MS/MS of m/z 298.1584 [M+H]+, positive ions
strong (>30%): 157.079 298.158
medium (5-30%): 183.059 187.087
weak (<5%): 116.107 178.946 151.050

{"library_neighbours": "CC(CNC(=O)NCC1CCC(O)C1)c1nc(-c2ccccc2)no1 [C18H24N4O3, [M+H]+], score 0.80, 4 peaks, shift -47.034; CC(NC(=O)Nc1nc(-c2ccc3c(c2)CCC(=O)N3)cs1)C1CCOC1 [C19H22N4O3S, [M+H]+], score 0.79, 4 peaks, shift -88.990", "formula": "C14H23N3O2S", "smiles": "CC(C)(C)c1cnc(NC(=O)NC2CC(O)C2(C)C)s1", "instrument": "Orbitrap ID-X", "collision_energy": "20% (normalized)"}
